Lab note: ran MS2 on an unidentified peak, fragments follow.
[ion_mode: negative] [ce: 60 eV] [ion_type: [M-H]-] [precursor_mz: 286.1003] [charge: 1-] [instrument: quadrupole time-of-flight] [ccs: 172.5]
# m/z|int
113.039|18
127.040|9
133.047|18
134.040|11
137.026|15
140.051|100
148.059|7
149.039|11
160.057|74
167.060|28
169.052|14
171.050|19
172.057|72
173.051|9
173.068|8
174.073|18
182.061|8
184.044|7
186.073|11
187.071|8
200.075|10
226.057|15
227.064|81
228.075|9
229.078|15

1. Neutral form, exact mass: 287.1070
2. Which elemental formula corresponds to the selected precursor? C15H13FN3O2-
3. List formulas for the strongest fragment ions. 229.078 C13H10FN2O-, 227.064 C13H8FN2O-, 226.057 C13H7FN2O-, 133.047 C9H6F-, 113.039 C9H5-
4. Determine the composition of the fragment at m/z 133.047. C9H6F-
5. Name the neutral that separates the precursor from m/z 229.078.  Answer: C2H3NO
6. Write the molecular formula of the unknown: C15H14FN3O2
7. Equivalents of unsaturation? 10
8. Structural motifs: amide, benzene ring, pyrimidine, aryl fluoride
9. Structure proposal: CNC(=O)c1cnc(C=Cc2ccc(C)c(F)c2)[nH]c1=O
